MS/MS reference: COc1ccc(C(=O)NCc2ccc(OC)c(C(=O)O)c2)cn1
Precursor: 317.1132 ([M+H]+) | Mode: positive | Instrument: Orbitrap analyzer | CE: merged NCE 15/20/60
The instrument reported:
+++ [30-100%]:
151.039 [C8H7O3+], 165.055 [C9H9O3+]
++ [5-30%]:
77.038 [C6H5+], 105.033 [C7H5O+], 133.028 [C8H5O2+], 136.039 [C7H6NO2+], 299.103 [C16H15N2O4+], 317.114 [C16H17N2O5+]
